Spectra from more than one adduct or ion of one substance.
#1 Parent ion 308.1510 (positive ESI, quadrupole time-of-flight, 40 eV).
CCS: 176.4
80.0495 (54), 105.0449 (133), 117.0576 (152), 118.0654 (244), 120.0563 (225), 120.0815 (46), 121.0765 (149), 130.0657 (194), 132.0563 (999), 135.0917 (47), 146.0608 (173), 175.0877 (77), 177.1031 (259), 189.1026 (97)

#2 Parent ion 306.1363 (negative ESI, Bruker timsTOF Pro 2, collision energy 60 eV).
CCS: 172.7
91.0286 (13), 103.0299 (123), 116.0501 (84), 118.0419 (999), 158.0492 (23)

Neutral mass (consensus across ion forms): 307.1437 from 308.1510 as [M+H]+; 307.1436 from 306.1363 as [M-H]-
1. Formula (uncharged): C17H17N5O
2. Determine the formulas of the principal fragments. from the [M+H]+ precursor, 177.1031 C10H13N2O+; 132.0563 C7H6N3+; 130.0657 C9H8N+; 120.0563 C6H6N3+; 118.0654 C8H8N+
3. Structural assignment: CN1C(=O)CC(CNc2ccncc2C#N)C1c1cccnc1
